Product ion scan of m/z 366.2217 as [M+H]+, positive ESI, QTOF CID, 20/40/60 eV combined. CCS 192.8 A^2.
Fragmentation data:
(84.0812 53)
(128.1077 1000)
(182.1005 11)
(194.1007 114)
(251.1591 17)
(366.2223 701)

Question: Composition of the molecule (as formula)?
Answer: C19H31N3O2S
Question: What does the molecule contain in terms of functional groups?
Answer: amide, tertiary amine, morpholine, thiazole
Question: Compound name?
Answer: N-[2-(4-cyclohexyl-1,3-thiazol-2-yl)ethyl]-2-methyl-2-(morpholin-4-yl)propanamide
Question: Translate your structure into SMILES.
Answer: CC(C)(C(=O)NCCc1nc(C2CCCCC2)cs1)N1CCOCC1
